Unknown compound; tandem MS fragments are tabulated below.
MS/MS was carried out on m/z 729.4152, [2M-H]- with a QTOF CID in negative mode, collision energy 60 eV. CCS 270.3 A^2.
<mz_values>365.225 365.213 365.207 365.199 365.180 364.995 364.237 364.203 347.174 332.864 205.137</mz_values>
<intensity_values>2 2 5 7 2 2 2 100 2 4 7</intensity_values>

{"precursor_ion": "C44H53N6O4-", "formula": "C22H27N3O2", "smiles": "O=C(Nc1ccc(C)c(NC(=O)C(C)(C)C)c1)C1Cc2ccccc2CN1"}
